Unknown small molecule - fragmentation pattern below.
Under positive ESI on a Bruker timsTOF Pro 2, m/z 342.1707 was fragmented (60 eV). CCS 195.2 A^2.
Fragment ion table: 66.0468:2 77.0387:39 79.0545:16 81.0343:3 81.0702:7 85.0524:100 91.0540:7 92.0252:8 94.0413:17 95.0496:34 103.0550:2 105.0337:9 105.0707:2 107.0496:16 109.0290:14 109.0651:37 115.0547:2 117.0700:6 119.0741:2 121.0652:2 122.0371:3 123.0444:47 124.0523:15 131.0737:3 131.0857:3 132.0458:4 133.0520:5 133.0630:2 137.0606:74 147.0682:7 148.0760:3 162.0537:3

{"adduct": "[M+H]+", "formula": "C20H23NO4", "name": "N-[2-(2,3-dihydro-1H-inden-5-yloxy)ethyl]-2-(4-methoxyphenoxy)acetamide", "smiles": "COc1ccc(OCC(=O)NCCOc2ccc3c(c2)CCC3)cc1"}
